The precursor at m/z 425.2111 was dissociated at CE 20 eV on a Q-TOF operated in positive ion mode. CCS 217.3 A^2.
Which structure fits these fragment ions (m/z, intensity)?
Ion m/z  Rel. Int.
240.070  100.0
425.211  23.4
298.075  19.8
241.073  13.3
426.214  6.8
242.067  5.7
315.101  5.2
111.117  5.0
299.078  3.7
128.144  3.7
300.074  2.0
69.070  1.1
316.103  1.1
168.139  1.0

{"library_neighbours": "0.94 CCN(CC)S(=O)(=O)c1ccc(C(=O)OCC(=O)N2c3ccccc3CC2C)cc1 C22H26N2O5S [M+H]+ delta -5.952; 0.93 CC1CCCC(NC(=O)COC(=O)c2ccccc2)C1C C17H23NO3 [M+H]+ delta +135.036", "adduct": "[M+H]+", "formula": "C21H32N2O5S", "precursor_ion": "C21H33N2O5S+", "smiles": "C1(C)C(C)CCCC1NC(=O)COC(=O)c1ccc(S(=O)(=O)N(CC)CC)cc1"}
